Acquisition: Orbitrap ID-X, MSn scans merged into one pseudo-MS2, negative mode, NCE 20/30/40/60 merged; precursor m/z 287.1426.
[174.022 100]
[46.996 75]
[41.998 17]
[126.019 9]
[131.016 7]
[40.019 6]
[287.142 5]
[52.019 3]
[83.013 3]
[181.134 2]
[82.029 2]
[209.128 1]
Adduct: [M-H]-. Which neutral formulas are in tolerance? C10H22F2N2O5 (+0.7 ppm), C16H20F4 (-0.8 ppm), C13H24N2O3S (-3.1 ppm), C11H18F2N6O (-4.0 ppm); 9 CHNOPSFCl formulas within 5 ppm. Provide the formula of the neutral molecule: C13H24N2O3S. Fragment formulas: 174.022 C6H8NO3S-; 131.016 C5H7O2S-; 126.019 C5H4NO3-; 46.996 CH3S-; 41.998 CNO-. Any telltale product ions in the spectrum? 41.998 = cyanate. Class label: Organic acids and derivatives / Carboxylic acids and derivatives. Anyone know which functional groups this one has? carboxylic acid, urea, thioether, piperidine. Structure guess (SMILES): CSCCC(NC(=O)N1CC(C)CC(C)C1)C(=O)O.
